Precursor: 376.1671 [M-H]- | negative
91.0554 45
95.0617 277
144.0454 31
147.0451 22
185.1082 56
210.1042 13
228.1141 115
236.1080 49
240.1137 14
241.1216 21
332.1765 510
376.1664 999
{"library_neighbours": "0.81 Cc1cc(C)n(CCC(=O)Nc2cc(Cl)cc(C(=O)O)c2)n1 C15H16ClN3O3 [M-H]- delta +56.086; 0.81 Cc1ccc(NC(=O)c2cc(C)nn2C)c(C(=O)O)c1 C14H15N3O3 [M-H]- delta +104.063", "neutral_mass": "377.1739", "candidate_formulas": "C22H23N3O3 (+1.2 ppm), C20H25F2N3S (+1.7 ppm), C13H28N7O2PS (-5.0 ppm), C17H29FNO5P (-6.3 ppm), C20H22F3N3O (+7.6 ppm); 74 CHNOPSFCl formulas within 10 ppm", "formula": "C22H23N3O3", "fragments": "332.1765 C21H22N3O-; 236.1080 C16H14NO-; 228.1141 C13H14N3O-; 185.1082 C12H13N2-; 144.0454 C9H6NO-; 95.0617 C5H7N2-; 91.0554 C7H7-", "neutral_losses": "CO2 (carbon dioxide) to 332.1765", "rdbe": "13", "groups": "carboxylic acid; amide; benzene ring; pyrazole", "smiles": "Cc1cc(C)n(Cc2cccc(C(=O)NC(Cc3ccccc3)C(=O)O)c2)n1", "instrument": "Bruker timsTOF Pro 2", "collision_energy": "20/40/60 eV combined", "ccs": "197.8"}
